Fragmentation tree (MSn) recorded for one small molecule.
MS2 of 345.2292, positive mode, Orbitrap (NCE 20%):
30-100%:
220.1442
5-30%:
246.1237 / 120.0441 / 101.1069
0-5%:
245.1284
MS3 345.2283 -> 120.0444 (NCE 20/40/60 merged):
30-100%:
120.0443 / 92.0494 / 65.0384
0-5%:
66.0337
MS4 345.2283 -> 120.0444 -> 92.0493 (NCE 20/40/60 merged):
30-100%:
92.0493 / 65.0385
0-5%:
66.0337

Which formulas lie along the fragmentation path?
C19H29N4O2+ -(C12H23N3O)-> C7H6NO+ -(CO)-> C6H6N+
{"adduct": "[M+H]+", "formula": "C19H28N4O2", "smiles": "CN1CCN(C(=O)c2ccccc2NC(=O)NC2CCCCC2)CC1", "name": "N-cyclohexyl-N'-{2-[(4-methyl-1-piperazinyl)carbonyl]phenyl}urea"}
